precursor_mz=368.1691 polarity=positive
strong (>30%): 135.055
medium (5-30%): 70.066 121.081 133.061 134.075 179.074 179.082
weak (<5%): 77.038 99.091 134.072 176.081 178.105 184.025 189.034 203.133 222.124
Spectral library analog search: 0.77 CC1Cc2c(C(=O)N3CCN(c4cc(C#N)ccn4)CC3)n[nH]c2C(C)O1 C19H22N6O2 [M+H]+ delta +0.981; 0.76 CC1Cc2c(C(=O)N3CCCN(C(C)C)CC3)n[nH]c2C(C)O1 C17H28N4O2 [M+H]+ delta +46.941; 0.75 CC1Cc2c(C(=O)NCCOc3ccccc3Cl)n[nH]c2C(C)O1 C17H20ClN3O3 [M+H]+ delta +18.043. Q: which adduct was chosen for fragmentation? [M+Na]+. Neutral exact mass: 345.1801. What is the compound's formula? C17H23N5O3. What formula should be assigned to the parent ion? C17H23N5NaO3+. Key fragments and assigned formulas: 222.124 C11H16N3O2+, 179.082 C9H11N2O2+, 176.081 C7H11N3NaO+, 135.055 C7H7N2O+, 134.072 C7H8N3+, 99.091 C5H11N2+, 70.066 C4H8N+. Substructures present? amide, tertiary amine, piperazine, pyrazole. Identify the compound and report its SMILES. CC1Cc2c(C(=O)N3CCN(Cc4ccon4)CC3)n[nH]c2C(C)O1. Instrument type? Bruker timsTOF Pro 2. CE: 60 eV. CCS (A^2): 184.2.
